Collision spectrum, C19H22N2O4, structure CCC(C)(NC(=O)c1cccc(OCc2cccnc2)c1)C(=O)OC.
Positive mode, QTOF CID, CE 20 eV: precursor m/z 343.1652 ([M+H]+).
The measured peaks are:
211.087 = 26 <C13H11N2O+> | 212.071 = 999 <C13H10NO2+> | 283.145 = 344 <C17H19N2O2+> | 311.140 = 107 <C18H19N2O3+> | 343.166 = 276 <C19H23N2O4+>
CCS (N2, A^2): 176.2
